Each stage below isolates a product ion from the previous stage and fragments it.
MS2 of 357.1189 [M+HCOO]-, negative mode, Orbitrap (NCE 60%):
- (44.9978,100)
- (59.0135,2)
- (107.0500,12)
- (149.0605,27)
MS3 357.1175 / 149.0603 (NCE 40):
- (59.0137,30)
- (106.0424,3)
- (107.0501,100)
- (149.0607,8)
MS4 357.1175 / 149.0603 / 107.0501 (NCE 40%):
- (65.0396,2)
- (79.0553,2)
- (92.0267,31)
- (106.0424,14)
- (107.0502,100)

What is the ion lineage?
C16H21O9-, minus C7H12O7 gives C9H9O2-, minus C2H2O gives C7H7O-
Candidate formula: C15H20O7. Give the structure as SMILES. CC(=O)c1c(C)cccc1OC1OC(CO)C(O)C(O)C1O. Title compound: Juniperoside III.
